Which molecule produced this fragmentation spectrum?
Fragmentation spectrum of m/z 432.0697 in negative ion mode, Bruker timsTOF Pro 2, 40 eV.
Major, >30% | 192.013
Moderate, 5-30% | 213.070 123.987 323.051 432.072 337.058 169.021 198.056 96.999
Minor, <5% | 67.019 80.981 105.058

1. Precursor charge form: [M-H]-
2. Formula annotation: C19H19N3O5S2
3. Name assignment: N-(5-{[5-(dimethylsulfamoyl)-2-methylphenyl]carbamoyl}thiophen-2-yl)furan-2-carboxamide
4. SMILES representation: Cc1ccc(S(=O)(=O)N(C)C)cc1NC(=O)c1ccc(NC(=O)c2ccco2)s1
